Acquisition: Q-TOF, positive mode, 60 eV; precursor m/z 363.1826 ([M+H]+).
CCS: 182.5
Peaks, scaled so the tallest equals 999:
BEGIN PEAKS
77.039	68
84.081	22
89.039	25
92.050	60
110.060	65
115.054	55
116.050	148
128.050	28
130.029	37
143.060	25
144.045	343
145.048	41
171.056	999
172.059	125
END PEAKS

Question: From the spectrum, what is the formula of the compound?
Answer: C21H22N4O2
Question: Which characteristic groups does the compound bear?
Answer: amide; benzene ring; pyridine; piperidine; pyrazole
Question: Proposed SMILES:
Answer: Cc1ccc(OC2CCN(C(=O)c3c[nH]nc3-c3ccccc3)CC2)nc1
